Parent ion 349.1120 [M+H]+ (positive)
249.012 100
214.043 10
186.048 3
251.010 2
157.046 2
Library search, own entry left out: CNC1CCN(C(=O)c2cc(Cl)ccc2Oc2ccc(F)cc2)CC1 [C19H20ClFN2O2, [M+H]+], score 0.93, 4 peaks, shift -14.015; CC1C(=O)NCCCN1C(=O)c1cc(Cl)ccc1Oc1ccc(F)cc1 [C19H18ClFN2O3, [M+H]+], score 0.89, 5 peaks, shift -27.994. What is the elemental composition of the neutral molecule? C18H18ClFN2O2. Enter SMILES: O=C(c1cc(Cl)ccc1Oc1ccc(F)cc1)N1CCC(CN)C1. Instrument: Bruker timsTOF Pro 2. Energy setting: 40 eV. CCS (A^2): 181.2.
